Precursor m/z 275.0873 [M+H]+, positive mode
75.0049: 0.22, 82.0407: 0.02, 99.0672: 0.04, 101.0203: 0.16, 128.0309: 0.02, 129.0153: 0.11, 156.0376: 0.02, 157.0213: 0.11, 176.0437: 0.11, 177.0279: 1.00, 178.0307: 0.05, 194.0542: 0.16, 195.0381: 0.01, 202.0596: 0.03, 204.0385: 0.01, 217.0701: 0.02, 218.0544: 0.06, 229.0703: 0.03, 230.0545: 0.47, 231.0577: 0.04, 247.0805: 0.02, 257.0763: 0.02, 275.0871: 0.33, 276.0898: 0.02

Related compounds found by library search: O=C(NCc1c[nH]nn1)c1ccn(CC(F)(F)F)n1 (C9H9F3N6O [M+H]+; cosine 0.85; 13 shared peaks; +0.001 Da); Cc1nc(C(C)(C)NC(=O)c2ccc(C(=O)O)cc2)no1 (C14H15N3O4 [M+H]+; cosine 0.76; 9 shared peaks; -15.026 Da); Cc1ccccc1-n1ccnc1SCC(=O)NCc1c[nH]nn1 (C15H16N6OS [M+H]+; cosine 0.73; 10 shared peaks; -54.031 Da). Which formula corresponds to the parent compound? C9H9F3N6O. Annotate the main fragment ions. 194.0542 C6H7F3N3O+; 177.0279 C6H4F3N2O+; 176.0437 C6H5F3N3+; 157.0213 C6H3F2N2O+; 99.0672 C3H7N4+. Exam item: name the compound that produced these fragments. 4-methyl-N-[(1H-1,2,3-triazol-4-yl)methyl]-3-(trifluoromethyl)-1H-pyrazole-5-carboxamide. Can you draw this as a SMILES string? Cc1c(C(F)(F)F)n[nH]c1C(=O)NCc1c[nH]nn1. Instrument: Bruker timsTOF Pro 2. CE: stepped 20/40/60 eV. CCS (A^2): 158.7.
